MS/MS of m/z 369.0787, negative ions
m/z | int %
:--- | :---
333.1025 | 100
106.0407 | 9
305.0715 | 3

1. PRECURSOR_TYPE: [M+Cl]-
2. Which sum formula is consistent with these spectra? C15H18N4O3S
3. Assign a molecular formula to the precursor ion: C15H18ClN4O3S-
4. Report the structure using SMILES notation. O=S(=O)(NCCn1ccn2nccc12)c1ccccc1OCC
5. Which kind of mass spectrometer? Orbitrap ID-X
6. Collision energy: 20% (normalized)
